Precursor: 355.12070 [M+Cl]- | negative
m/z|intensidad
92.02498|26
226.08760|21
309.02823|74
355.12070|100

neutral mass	320.1525
formula	C20H20N2O2
fragments	226.08760 C14H12NO2-
groups	alcohol, urea, benzene ring
smiles	C(CC(O)c1cccc2ccccc12)NC(=O)Nc1ccccc1
instrument	Orbitrap ID-X
collision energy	NCE 20%
